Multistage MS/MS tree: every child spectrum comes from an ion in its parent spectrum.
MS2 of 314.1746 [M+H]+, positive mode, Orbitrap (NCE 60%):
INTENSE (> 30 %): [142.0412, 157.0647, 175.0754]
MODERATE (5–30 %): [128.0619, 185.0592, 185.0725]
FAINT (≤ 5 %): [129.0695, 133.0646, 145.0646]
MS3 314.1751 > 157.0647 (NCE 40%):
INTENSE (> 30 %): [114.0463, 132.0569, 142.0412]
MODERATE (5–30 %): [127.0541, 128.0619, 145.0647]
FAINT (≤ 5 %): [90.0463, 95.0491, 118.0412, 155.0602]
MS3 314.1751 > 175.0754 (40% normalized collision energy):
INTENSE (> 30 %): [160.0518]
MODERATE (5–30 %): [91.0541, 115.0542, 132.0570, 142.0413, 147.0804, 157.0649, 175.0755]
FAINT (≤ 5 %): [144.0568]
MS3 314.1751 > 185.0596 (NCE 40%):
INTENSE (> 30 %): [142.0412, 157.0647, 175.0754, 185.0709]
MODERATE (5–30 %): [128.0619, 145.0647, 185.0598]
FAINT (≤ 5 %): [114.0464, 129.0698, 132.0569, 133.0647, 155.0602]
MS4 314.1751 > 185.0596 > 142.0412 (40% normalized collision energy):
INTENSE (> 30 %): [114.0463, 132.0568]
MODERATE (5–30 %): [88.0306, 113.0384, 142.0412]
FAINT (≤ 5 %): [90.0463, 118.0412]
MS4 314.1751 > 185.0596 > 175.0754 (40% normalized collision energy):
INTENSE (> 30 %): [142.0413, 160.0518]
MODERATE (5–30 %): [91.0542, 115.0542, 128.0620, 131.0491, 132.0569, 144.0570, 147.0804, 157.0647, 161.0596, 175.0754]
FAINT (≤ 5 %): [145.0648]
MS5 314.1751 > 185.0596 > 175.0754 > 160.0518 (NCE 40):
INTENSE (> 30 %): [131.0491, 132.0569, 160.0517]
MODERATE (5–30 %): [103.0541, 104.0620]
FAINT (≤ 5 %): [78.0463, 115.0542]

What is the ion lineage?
C19H24NO3+ -(C8H15NO2)-> C11H9O+
C19H24NO3+ -(C7H15NO)-> C12H9O2+ -(C2H3O)-> C10H6O+
{"formula": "C19H23NO3", "smiles": "C(=O)(c1ccc2ccc(OC)cc2c1)N1CCC(COC)CC1"}
